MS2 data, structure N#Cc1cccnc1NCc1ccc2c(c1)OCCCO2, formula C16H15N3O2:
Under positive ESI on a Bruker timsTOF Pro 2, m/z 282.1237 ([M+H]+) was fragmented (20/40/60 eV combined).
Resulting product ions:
[77.039/12 = C6H5+; 79.054/4 = C6H7+; 91.054/2 = C7H7+; 103.029/3 = C6H3N2+; 105.034/5 = C7H5O+; 105.045/3 = C6H5N2+; 107.049/3 = C7H7O+; 117.070/4 = C9H9+; 123.044/10 = C7H7O2+; 132.056/27 = C7H6N3+; 135.044/37 = C8H7O2+; 163.076/100 = C10H11O2+]
Collision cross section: 167.4
